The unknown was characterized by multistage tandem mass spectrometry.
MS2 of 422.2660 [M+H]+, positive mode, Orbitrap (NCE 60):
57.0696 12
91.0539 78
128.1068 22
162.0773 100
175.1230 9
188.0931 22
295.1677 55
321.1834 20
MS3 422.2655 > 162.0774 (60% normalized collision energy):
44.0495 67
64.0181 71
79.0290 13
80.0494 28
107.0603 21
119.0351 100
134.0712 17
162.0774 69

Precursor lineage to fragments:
C23H32N7O+ -(C16H24N2O)-> C7H8N5+
Formula: C23H31N7O
Smiles: CC(C)CC(=O)NCCn1ncc2c(N3CCN(Cc4ccccc4)CC3)ncnc21
